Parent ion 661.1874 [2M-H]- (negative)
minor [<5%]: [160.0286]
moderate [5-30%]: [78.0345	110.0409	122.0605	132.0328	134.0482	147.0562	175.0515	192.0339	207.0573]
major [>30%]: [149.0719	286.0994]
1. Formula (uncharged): C16H14FN3O4
2. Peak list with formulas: 286.0994 C15H13FN3O2-, 207.0573 C10H8FN2O2-, 149.0719 C8H9N2O-, 147.0562 C8H7N2O-, 110.0409 C6H5FN-
3. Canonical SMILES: N(C(=O)CN(C)C(=O)c1ccc(C(=O)O)nc1)c1cccc(F)c1
4. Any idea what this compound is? 5-({[(3-fluorophenyl)carbamoyl]methyl}(methyl)carbamoyl)pyridine-2-carboxylic acid
5. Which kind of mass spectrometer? Bruker timsTOF Pro 2
6. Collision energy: 60 eV
7. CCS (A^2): 245.5
